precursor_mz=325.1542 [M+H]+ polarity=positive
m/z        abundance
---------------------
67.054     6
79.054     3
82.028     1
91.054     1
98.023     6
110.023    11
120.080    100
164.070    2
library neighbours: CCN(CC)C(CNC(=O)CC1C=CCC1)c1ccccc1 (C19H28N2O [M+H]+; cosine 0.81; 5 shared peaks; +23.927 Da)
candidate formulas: C17H22F2N2S (-0.8 ppm), C19H20N2O3 (-1.4 ppm), C13H26Cl2N4O (-4.5 ppm), C12H25FN4OS2 (+4.8 ppm); 22 CHNOPSFCl formulas within 5 ppm
formula: C19H20N2O3
fragments: 120.080 C8H10N+; 110.023 C5H4NO2+; 98.023 C4H4NO2+; 79.054 C6H7+; 67.054 C5H7+
groups: amide; imide; benzene ring
smiles: CC(=O)N(CN1C(=O)C2C3C=CC(C3)C2C1=O)c1ccc(C)cc1
instrument: Orbitrap ID-X
collision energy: NCE 60%
